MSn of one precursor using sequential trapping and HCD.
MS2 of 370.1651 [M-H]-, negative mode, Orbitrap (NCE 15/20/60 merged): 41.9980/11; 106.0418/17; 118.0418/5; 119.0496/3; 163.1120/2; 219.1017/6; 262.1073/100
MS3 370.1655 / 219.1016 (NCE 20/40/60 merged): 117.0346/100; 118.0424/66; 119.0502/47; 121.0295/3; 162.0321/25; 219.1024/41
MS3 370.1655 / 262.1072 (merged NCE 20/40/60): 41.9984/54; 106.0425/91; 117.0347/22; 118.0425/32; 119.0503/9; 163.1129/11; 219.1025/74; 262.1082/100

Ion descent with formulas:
C21H24NO5-, minus C8H9NO2 gives C13H15O3-
C21H24NO5-, minus C7H8O gives C14H16NO4-
What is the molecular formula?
C21H25NO5
What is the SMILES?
CC(C)(C)Oc1ccc(CC(NC(=O)OCc2ccccc2)C(=O)O)cc1
Title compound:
Z-TYR(TBU)-OH
